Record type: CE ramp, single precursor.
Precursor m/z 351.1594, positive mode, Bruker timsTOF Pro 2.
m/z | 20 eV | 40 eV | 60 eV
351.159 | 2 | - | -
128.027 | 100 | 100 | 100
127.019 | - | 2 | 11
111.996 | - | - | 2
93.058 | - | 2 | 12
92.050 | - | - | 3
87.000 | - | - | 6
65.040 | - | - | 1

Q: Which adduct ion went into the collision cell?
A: [M+H]+
Q: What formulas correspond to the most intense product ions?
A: 128.027 C6H7ClN+, 93.058 C6H7N+
Q: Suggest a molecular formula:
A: C17H23ClN4O2
Q: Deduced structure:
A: n1(C)cc(Cl)cc1CN(C)C(=O)C1CCOC1c1nccn1CC
